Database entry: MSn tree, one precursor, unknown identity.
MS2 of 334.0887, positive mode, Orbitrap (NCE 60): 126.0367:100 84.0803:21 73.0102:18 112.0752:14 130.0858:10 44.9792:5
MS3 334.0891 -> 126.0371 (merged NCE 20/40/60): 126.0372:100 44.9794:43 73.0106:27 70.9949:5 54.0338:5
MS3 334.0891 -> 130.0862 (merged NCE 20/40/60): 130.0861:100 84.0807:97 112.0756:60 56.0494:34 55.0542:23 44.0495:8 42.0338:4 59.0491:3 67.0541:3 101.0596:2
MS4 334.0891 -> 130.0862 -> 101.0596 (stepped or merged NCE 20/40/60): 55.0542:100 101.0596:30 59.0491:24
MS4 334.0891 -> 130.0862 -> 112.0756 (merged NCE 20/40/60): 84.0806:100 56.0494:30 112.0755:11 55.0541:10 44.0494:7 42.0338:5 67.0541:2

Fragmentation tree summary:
C12H20N3O4S2+ -(C6H12N2O4S)-> C6H8NS+
C12H20N3O4S2+ -(C6H8N2O2S2)-> C6H12NO2+ -(CH3N)-> C5H9O2+
C12H20N3O4S2+ -(C6H8N2O2S2)-> C6H12NO2+ -(H2O)-> C6H10NO+
What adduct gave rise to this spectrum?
[M+H]+
Chemical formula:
C12H19N3O4S2
Propose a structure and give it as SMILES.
C(=O)(O)C1CCCN(S(=O)(=O)NC(C)c2nc(C)cs2)C1
